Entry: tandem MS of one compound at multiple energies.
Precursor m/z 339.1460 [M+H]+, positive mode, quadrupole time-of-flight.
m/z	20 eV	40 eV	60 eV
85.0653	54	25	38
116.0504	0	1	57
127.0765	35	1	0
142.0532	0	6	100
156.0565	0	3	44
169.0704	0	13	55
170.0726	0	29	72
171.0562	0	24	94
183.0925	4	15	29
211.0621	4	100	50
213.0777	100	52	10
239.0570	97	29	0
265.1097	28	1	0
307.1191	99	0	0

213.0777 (C11H9N4O+) dominates at low energy and 142.0532 (C9H6N2+) at high energy.
Fragment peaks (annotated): 307.1191 C17H15N4O2+; 265.1097 C15H13N4O+; 239.0570 C12H7N4O2+; 213.0777 C11H9N4O+; 211.0621 C11H7N4O+; 183.0925 C12H11N2+; 171.0562 C10H7N2O+; 142.0532 C9H6N2+. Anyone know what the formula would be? C18H18N4O3. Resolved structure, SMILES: COCC1(Cc2nc(-c3ccc(Oc4ncccn4)cc3)no2)CC1.
